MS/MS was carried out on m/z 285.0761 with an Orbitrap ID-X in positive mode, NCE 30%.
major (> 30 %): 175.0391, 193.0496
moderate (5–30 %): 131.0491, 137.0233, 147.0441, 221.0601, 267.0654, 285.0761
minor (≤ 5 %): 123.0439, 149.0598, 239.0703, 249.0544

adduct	[M+H]+
fragments	267.0654 C16H11O4+; 239.0703 C15H11O3+; 221.0601 C15H9O2+; 193.0496 C10H9O4+; 175.0391 C10H7O3+; 147.0441 C9H7O2+; 137.0233 C7H5O3+; 131.0491 C9H7O+
neutral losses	H2O (water) to 267.0654
diagnostic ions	147.0441 = coumaroyl acylium
formula	C16H12O5
class	Homoisoflavonoids
np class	Shikimates and Phenylpropanoids > Flavonoids > Aurones
smiles	O=C1C(=Cc2ccc(O)c(O)c2)COc2cc(O)ccc21
name	Sappanone a
